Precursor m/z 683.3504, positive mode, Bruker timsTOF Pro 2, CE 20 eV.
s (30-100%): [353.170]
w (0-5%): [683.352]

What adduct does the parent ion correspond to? [2M+Na]+. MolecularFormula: C16H22N6O2. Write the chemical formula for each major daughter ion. 353.170 C16H22N6NaO2+.
